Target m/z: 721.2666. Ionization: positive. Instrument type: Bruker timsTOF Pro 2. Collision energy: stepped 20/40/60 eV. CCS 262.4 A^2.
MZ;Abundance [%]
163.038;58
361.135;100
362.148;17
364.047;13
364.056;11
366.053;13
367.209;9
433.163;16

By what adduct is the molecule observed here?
[2M+H]+
Exact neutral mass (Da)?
360.1285
Determine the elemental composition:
C19H18F2N2O3
Main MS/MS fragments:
361.135 C19H19F2N2O3+
Ring/double-bond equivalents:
11
